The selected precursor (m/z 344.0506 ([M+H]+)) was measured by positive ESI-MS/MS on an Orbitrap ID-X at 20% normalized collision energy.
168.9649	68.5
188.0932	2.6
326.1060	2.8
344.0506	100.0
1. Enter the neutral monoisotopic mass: 343.0433
2. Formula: C15H14BrN5
3. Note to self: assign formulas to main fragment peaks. 168.9649 C7H6Br+
4. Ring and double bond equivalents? 11
5. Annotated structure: Cc1cnn(-c2cc(NCc3ccc(Br)cc3)ncn2)c1
